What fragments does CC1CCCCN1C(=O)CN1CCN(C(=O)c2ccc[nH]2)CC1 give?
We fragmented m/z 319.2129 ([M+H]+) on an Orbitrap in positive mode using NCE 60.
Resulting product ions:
mz,intensity,formula
99.091,100,C5H11N2+
94.028,18,C5H4NO+
70.065,13,C4H8N+
56.049,11,C3H6N+
44.049,4,C2H6N+
84.068,2,C4H8N2+
